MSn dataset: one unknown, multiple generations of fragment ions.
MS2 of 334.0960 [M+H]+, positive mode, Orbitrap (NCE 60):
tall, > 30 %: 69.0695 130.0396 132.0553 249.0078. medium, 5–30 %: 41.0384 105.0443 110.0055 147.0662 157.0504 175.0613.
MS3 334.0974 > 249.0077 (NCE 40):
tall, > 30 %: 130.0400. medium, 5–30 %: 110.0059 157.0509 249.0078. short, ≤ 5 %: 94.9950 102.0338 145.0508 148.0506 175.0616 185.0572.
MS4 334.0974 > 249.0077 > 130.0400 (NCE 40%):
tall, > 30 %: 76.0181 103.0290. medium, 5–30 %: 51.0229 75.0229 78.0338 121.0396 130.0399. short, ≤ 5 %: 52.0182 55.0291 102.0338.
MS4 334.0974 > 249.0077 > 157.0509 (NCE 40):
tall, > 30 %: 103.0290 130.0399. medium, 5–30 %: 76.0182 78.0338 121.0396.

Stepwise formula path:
C14H16N5O3S+ -(C5H11N)-> C9H5N4O3S+ -(CO3S)-> C8H5N4+
Formula: C14H15N5O3S
Smiles: CC1(NC(=O)c2ccc3c(c2)S(=O)(=O)Nc2ncnn2-3)CCC1
